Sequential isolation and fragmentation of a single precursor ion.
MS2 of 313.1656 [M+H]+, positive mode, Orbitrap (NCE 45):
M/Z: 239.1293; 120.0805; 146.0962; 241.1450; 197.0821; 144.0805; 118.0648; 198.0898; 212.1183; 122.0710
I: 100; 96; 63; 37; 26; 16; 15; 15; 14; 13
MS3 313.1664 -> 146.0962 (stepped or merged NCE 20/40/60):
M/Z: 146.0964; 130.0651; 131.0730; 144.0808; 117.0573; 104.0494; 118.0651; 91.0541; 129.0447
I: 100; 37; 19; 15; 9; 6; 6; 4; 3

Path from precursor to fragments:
C17H21N4O2+ -(C7H9N3O2)-> C10H12N+
formula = C17H20N4O2
smiles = CCOC(=O)c1nccc(N2CCCC(c3ccncc3)C2)n1
